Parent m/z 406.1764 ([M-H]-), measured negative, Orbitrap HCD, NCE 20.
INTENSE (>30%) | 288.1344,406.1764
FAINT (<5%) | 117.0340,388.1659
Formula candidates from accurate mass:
C23H25N3O4 (-2.0 ppm), C13H29ClF3N7S (-2.2 ppm), C20H35Cl2NOS (+5.0 ppm); 50 CHNOPSFCl formulas within 5 ppm
So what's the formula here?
C23H25N3O4
Structure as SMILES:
C1COCCN1CCCNC(=O)c1ccccc1NC(=O)c1cc2ccccc2o1
